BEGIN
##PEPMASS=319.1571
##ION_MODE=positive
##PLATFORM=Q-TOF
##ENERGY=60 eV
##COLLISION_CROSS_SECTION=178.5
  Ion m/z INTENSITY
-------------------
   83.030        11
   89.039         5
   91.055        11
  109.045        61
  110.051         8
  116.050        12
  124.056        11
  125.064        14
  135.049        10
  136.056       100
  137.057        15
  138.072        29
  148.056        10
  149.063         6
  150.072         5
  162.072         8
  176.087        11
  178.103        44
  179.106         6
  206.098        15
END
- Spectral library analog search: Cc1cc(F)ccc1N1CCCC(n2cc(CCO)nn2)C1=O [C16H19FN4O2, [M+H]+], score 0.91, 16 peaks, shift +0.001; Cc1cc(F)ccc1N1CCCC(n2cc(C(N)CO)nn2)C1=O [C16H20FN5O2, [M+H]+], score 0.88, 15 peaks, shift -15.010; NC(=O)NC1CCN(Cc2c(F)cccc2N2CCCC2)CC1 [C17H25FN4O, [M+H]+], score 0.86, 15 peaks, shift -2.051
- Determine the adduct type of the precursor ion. [M+H]+
- Elemental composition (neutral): C16H19FN4O2
- Label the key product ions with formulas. 206.098 C12H13FNO+; 178.103 C11H13FN+; 138.072 C8H9FN+; 136.056 C8H7FN+; 109.045 C7H6F+
- Any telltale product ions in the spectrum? 109.045 = fluorobenzyl
- Index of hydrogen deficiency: 9
- Compound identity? 1-(2-fluoro-5-methylphenyl)-3-[4-(2-hydroxyethyl)-1H-1,2,3-triazol-1-yl]piperidin-2-one
- Structure, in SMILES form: n1nn(C2CCCN(c3cc(C)ccc3F)C2=O)cc1CCO
